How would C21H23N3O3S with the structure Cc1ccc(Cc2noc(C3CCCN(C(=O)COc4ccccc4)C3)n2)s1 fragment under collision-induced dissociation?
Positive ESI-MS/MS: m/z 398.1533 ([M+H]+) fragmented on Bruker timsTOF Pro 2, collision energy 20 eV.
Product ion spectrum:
111.0268 [100.0](C6H7S+) 398.1541 [69.2](C21H24N3O3S+) 152.0711 [28.8](C8H10NO2+) 153.0486 [22.9](C7H9N2S+) 246.1133 [19.2] 218.1183 [16.8](C13H16NO2+) 247.0941 [13.9](C12H13N3O3+) 190.1232 [4.6](C12H16NO+) 107.0499 [2.5](C7H7O+)
CCS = 188.8
